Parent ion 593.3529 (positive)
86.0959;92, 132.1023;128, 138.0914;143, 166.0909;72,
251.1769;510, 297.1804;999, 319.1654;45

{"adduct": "[2M+H]+", "formula": "C15H24N2O4", "diagnostic_ions": "86.0959 = leucine/isoleucine immonium", "smiles": "CCC(C)C(NC(=O)C(C)Cc1c(C)noc1C)C(=O)O", "instrument": "Bruker timsTOF Pro 2", "collision_energy": "40 eV", "ccs": "236.6"}
